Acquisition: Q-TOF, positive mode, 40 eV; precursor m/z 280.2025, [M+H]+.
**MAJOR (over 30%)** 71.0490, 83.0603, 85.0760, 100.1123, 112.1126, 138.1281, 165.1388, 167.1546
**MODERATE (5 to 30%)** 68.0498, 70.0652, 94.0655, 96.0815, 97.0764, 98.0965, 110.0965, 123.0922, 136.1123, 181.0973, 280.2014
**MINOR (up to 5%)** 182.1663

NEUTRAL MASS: 279.1947
PRECURSOR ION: C15H26N3O2+
FRAGMENTS: 138.1281 C9H16N+, 112.1126 C7H14N+, 85.0760 C4H9N2+, 83.0603 C4H7N2+, 71.0490 C4H7O+
FORMULA: C15H25N3O2
RDBE: 5
GROUPS: tertiary amine, piperidine
SMILES: CC1CCN(CCCc2noc(C3CCCO3)n2)CC1
